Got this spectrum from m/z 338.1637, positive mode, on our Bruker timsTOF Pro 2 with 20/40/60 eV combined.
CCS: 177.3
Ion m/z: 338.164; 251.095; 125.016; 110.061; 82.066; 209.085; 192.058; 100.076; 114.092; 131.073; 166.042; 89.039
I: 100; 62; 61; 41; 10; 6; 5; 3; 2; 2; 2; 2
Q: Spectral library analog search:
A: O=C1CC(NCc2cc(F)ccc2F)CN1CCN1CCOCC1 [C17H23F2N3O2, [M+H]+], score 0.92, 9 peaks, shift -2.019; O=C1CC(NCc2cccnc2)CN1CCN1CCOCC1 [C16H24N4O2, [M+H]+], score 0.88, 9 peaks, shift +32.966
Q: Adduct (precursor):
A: [M+H]+
Q: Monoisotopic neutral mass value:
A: 337.1557
Q: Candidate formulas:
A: C17H24ClN3O2 (+2.1 ppm), C15H29ClNO3P (-2.8 ppm), C14H24FNO7 (+8.1 ppm), C12H22ClF2N7 (-8.6 ppm); 39 CHNOPSFCl formulas within 10 ppm
Q: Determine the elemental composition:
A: C17H24ClN3O2
Q: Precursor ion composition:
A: C17H25ClN3O2+
Q: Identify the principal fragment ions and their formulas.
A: 251.095 C13H16ClN2O+; 125.016 C7H6Cl+; 110.061 C6H8NO+
Q: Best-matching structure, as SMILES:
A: O=C1CC(NCc2ccccc2Cl)CN1CCN1CCOCC1
